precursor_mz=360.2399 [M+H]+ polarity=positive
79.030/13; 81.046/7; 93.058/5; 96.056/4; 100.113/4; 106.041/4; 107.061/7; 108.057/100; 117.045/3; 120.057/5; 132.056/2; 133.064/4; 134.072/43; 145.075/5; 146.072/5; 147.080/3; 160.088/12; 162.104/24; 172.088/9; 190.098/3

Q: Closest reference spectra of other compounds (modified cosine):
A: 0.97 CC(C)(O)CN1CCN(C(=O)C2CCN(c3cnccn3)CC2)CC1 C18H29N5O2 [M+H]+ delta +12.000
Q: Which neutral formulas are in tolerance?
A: C11H31ClFN9O (+0.6 ppm), C19H29N5O2 (+1.4 ppm), C16H33N5O2S (-8.0 ppm), C17H28F3N5 (+8.2 ppm); 20 CHNOPSFCl formulas within 10 ppm
Q: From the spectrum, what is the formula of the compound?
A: C19H29N5O2
Q: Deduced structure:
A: CC(C)CN1CCN(C(=O)C2CCN(c3cnccn3)CC2)C(C)C1=O
Q: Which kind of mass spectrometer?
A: Bruker timsTOF Pro 2
Q: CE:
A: 60 eV
Q: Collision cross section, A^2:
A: 192.3
